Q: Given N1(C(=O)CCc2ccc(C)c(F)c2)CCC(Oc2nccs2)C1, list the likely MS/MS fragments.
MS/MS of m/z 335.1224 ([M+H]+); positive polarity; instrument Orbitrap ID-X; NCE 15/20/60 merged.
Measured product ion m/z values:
# +++ (>30%)
70.0648
# ++ (5-30%)
123.0601	234.1289	335.1220
# + (<5%)
102.0005	137.0758
